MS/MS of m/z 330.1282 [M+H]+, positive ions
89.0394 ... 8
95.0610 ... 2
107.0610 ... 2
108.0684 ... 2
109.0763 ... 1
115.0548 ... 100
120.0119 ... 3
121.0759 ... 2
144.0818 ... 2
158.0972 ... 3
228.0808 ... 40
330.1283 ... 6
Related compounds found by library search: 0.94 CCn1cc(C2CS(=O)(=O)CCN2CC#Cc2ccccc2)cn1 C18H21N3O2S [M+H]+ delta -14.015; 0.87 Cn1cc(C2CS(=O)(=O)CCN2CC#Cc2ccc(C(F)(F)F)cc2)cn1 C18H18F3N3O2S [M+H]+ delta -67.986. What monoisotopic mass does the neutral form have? 329.1198. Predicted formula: C17H19N3O2S. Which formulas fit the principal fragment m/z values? 120.0119 C3H6NO2S+, 115.0548 C9H7+. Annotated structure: Cn1cc(C2CS(=O)(=O)CCN2CC#Cc2ccccc2)cn1. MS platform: Bruker timsTOF Pro 2. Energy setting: 20/40/60 eV combined.
